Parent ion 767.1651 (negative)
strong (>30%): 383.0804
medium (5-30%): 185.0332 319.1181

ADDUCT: [2M-H]-
FORMULA: C16H15F3N4O2S
PRECURSOR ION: C32H29F6N8O4S2-
GROUPS: nitrile; sulfonamide; benzene ring; imidazole; trifluoromethyl
SMILES: N#Cc1ccc(S(=O)(=O)NCC2CCn3ccnc3C2)cc1C(F)(F)F
NAME: 4-cyano-N-({5H,6H,7H,8H-imidazo[1,2-a]pyridin-7-yl}methyl)-3-(trifluoromethyl)benzene-1-sulfonamide
INSTRUMENT: Bruker timsTOF Pro 2
COLLISION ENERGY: stepped 20/40/60 eV
CCS: 260.9
